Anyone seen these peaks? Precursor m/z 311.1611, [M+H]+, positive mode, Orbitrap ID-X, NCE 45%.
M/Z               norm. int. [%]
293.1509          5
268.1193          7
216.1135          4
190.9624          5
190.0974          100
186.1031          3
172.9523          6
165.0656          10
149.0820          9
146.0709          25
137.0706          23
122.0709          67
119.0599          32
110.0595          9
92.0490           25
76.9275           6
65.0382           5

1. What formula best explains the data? C16H18N6O
2. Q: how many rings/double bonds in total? 11
3. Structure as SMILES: O=C(c1cc(C2CC2)ncn1)N1CCN(c2ncccn2)CC1
